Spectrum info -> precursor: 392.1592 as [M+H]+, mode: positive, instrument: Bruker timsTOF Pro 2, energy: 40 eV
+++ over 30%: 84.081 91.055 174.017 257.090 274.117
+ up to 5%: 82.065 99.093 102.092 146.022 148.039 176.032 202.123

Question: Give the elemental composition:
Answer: C20H20F3N3O2
Question: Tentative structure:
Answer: O=C(NC1CCCN(C(=O)Cc2ccccc2)C1)c1cccnc1C(F)(F)F
Question: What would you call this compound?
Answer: N-[1-(2-phenylacetyl)piperidin-3-yl]-2-(trifluoromethyl)pyridine-3-carboxamide
